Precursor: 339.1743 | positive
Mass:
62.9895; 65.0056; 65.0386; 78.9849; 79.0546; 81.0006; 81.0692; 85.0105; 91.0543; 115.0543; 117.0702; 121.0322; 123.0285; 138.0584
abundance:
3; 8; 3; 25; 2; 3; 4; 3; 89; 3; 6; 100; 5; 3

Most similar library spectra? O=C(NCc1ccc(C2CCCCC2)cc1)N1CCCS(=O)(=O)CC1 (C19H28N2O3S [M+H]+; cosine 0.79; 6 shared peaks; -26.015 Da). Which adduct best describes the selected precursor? [M+H]+. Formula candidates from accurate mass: C17H26N2O3S (+1.8 ppm), C18H19FN6 (+4.4 ppm), C12H24F2N6OS (-8.9 ppm); 43 CHNOPSFCl formulas within 10 ppm. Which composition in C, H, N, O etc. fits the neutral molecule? C17H26N2O3S. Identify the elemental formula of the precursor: C17H27N2O3S+. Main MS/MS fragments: 121.0322 C4H9O2S+; 117.0702 C9H9+; 91.0543 C7H7+; 78.9849 CH3O2S+; 65.0056 CH5OS+. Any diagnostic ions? 91.0543 = benzyl/tropylium. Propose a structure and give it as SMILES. CS(=O)(=O)CCCNC(=O)NC1CCCC1Cc1ccccc1. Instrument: Bruker timsTOF Pro 2. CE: 60 eV. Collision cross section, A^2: 176.0.
